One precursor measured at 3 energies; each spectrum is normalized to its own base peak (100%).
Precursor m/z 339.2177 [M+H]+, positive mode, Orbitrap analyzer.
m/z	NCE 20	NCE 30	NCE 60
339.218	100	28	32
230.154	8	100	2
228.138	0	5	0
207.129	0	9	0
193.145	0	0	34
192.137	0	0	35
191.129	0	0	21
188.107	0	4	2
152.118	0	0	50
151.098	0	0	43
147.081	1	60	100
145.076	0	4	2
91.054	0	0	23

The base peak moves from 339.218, C20H27N4O+, at the lowest energy to 147.081, C10H11O+, at the highest.
- Give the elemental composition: C20H26N4O
- Top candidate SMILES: Cc1nc(N2CCCC2)nc(C)c1NC(=O)CCCc1ccccc1
